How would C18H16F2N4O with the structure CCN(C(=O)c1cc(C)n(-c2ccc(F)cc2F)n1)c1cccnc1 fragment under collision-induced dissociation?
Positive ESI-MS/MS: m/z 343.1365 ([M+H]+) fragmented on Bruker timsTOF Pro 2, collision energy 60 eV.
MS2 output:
s [over 30%]: 221.057,220.069,178.034,152.032. m [5 to 30%]: 173.052,166.047,154.045,153.039.
